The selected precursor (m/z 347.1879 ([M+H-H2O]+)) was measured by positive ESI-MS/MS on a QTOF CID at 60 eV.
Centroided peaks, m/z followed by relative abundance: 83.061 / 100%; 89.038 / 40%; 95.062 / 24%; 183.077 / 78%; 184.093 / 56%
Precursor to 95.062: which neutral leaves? C16H16N2O. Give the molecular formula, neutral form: C21H24N4O2. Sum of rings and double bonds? 12. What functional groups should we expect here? secondary amine; benzene ring; pyridine; imidazole. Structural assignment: Cc1cc(CNC2CCOC2c2nccn2C)ccc1Oc1cccnc1. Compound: (2S,3S)-2-(1-methyl-1H-imidazol-2-yl)-N-{[3-methyl-4-(pyridin-3-yloxy)phenyl]methyl}oxolan-3-amine.
